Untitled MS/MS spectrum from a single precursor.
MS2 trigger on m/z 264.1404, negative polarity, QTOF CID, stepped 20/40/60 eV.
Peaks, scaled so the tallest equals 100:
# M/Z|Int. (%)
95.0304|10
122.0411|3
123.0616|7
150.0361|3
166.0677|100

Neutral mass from [M-H]-: 264.1404 + 1.0073 = 265.1477 Da.
formula_candidates=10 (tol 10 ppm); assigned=C15H20FNO2; error=-0.5 ppm; rdbe=6
The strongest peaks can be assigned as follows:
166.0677 C9H9FNO-, loss of C6H10O
150.0361 C8H5FNO-, loss of C7H14O
95.0304 C6H4F-, loss of C9H15NO2
Substructure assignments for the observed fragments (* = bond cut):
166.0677 *CC(=O)NCc1ccc(F)cc1
150.0361 *C(=O)NCc1ccc(F)cc1
95.0304 *c1ccc(F)cc1
The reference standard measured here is N-[(4-fluorophenyl)methyl]-2-(1-hydroxycyclohexyl)acetamide, C15H20FNO2, O=C(CC1(O)CCCCC1)NCc1ccc(F)cc1.
